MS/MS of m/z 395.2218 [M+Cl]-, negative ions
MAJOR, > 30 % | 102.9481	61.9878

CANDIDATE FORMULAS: C20H32N4O2 (-0.4 ppm), C15H33ClN8 (+2.0 ppm), C19H36O6 (+3.4 ppm), C13H29FN10O (+3.9 ppm), C18H37N2O3P (-4.9 ppm); 10 CHNOPSFCl formulas within 5 ppm
FORMULA: C20H32N4O2
PRECURSOR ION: C20H32ClN4O2-
INSTRUMENT: Orbitrap ID-X
COLLISION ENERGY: NCE 60%
